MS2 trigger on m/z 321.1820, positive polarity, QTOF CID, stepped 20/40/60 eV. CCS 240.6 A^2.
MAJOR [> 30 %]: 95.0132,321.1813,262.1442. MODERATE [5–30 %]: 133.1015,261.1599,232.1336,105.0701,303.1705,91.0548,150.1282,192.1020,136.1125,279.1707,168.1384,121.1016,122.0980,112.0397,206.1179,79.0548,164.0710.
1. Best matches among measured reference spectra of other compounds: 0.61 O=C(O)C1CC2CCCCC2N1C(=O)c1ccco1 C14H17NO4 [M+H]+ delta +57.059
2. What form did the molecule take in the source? [M+H]+
3. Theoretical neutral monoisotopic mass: 320.1736
4. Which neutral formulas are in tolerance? C17H24N2O4 (+3.5 ppm), C15H21FN6O (-4.3 ppm), C16H27F2O2P (+9.5 ppm); 29 CHNOPSFCl formulas within 10 ppm
5. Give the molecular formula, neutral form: C17H24N2O4
6. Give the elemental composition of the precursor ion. C17H25N2O4+
7. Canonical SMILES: CC(=O)NC1CCOC(C2CCCCN2C(=O)c2ccco2)C1
